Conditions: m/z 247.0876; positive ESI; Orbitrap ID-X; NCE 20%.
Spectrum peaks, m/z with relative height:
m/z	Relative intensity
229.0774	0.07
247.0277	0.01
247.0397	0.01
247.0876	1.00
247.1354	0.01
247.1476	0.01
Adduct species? [M+H]+. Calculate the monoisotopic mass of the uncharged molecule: 246.0805. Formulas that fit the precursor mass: C13H11FN2O2 (-0.5 ppm), C14H15O2P (-2.6 ppm), C6H11FN8S (-3.3 ppm), C15H15ClO (-3.3 ppm); 11 CHNOPSFCl formulas within 5 ppm. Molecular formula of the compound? C13H11FN2O2. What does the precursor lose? H2O (water) to 229.0774. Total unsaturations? 9. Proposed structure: O=C(O)c1nn(-c2ccccc2F)c2c1CCC2.
